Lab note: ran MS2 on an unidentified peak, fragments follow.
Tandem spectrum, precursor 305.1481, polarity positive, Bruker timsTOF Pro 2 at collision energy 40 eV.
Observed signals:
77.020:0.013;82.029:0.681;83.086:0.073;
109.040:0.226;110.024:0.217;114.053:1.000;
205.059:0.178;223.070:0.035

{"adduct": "[M+H]+", "neutral_mass": "304.1399", "precursor_ion": "C14H20F3N2O2+", "fragments": "114.053 C3H7F3N+; 109.040 C5H5N2O+; 82.029 C4H4NO+", "formula": "C14H19F3N2O2", "rdbe": "5", "groups": "amide; trifluoromethyl", "smiles": "O=C(Cc1ccon1)N(CCC(F)(F)F)C1CCCCC1"}
